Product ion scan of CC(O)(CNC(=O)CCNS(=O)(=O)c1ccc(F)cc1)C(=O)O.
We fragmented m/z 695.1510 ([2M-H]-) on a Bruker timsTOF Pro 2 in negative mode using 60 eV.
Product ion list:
Peak m/z:
114.055 118.050 118.054 126.056 172.062 174.004 246.023 301.066
Abundance:
3 8 2 16 81 100 15 8
Collision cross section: 236.1
